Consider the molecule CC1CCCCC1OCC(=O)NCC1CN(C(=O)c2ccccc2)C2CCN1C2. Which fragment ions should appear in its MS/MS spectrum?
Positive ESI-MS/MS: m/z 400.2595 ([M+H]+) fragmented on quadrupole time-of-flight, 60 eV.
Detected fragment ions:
|| Peak m/z || INTENSITY % || label ||
|| 68.0492 || 3 || C4H6N+ ||
|| 70.0650 || 3 || C4H8N+ ||
|| 77.0385 || 23 || C6H5+ ||
|| 83.0602 || 5 || C4H7N2+ ||
|| 97.1013 || 4 || C7H13+ ||
|| 105.0338 || 100 || C7H5O+ ||
|| 108.0812 || 10 || C7H10N+ ||
|| 122.0601 || 2 || C7H8NO+ ||
|| 125.1077 || 2 || C7H13N2+ ||
|| 154.0983 || 4 ||  ||
|| 171.1004 || 5 ||  ||
Ion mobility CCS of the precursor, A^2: 210.4
